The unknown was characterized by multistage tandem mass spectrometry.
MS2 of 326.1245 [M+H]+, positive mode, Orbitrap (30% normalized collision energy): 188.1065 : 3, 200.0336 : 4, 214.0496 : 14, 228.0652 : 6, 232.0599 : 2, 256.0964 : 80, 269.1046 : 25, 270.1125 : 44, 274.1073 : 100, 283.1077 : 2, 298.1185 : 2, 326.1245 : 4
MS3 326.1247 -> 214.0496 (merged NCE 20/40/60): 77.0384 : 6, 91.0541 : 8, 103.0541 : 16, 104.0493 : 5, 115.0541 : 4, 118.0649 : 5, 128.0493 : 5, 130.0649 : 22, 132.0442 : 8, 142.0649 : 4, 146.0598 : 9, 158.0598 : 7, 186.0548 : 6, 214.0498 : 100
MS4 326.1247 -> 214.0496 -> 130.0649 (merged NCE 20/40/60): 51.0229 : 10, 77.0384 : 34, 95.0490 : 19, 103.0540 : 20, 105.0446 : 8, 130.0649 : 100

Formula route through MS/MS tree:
C16H16N5O3+ -(C4H8N4)-> C12H8NO3+
{"formula": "C16H15N5O3", "smiles": "CC1n2c(=O)c(C(=O)c3nn[nH]n3)c(O)c3cccc(c32)C1(C)C", "name": "6-hydroxy-1,1,2-trimethyl-5-(1H-tetraazol-5-ylcarbonyl)-1,2-dihydro-4H-pyrrolo[3,2,1-ij]quinolin-4-one"}
